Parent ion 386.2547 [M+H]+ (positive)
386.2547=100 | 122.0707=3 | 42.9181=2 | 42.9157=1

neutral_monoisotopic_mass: 385.2478. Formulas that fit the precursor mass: C21H31N5O2 (-0.9 ppm), C13H33ClFN9O (-1.7 ppm), C16H34F3N5S (-3.3 ppm); 16 CHNOPSFCl formulas within 5 ppm. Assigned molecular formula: C21H31N5O2. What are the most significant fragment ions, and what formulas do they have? 122.0707 C6H8N3+. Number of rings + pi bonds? 9. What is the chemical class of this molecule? Diazinanes / Piperazines. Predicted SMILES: O=C1CC2(CCCC2)CC(=O)N1CCCCN1CCN(c2ncccn2)CC1. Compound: buspirone. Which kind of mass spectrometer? Orbitrap ID-X. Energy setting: NCE 20%.
